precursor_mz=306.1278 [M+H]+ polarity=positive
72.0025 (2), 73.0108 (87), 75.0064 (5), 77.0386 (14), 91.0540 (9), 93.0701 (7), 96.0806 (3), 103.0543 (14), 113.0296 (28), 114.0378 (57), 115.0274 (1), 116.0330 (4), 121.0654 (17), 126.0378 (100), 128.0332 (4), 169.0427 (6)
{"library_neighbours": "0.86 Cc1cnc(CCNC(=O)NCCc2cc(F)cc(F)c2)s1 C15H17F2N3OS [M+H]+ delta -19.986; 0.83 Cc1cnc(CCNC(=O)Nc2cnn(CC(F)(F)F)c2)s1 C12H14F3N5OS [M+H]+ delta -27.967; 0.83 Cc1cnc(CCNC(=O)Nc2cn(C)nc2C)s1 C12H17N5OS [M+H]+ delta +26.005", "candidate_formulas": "C10H22F2NO5P (+0.5 ppm), C15H19N3O2S (+2.4 ppm), C10H19F4N3OS (+6.6 ppm), C7H18ClF2N7O2 (+8.7 ppm); 39 CHNOPSFCl formulas within 10 ppm", "formula": "C15H19N3O2S", "precursor_ion": "C15H20N3O2S+", "fragments": "126.0378 C6H8NS+, 121.0654 C8H9O+, 114.0378 C5H8NS+, 113.0296 C5H7NS+, 77.0386 C6H5+", "diagnostic_ions": "91.0540 = benzyl/tropylium; 77.0386 = phenyl", "rdbe": "8", "smiles": "Cc1cnc(CCNC(=O)NCCc2ccc(O)cc2)s1", "name": "1-[2-(4-hydroxyphenyl)ethyl]-3-[2-(5-methyl-1,3-thiazol-2-yl)ethyl]urea", "instrument": "Bruker timsTOF Pro 2", "collision_energy": "60 eV", "ccs": "165.0"}
